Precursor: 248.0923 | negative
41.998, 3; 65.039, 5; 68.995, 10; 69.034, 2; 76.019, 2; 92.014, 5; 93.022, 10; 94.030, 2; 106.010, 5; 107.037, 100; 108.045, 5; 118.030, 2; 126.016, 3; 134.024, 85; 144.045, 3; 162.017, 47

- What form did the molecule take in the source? [M-H]-
- Formula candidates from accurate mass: C11H17F2NOS (-1.3 ppm), C8H16ClN5O2 (+1.3 ppm), C13H15NO4 (-2.1 ppm), C8H15F4NO3 (+3.1 ppm), C14H16FNS (+3.3 ppm); 6 CHNOPSFCl formulas within 5 ppm
- Which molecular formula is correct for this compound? C13H15NO4
- rdbe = 7
- Does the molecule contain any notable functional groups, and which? carboxylic acid, lactam, methoxy, benzene ring
- Annotated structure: COc1ccccc1N1CC(C(=O)O)CCC1=O
- Chemical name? 1-(2-methoxyphenyl)-6-oxopiperidine-3-carboxylic acid
- Instrument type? Orbitrap ID-X
- Which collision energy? 60% (normalized)
